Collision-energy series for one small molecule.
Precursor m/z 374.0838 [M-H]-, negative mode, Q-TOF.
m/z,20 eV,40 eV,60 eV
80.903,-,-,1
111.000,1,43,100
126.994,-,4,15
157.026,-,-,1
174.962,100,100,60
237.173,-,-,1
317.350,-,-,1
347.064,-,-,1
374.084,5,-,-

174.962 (C6H4ClO2S-) is most intense at low collision energy but is overtaken by 111.000 (C6H4Cl-) at high collision energy.
fragments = 174.962 C6H4ClO2S-, 111.000 C6H4Cl-
formula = C16H22ClNO5S
smiles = O=C(CCS(=O)(=O)c1cccc(Cl)c1)NCC1(CO)CCOCC1
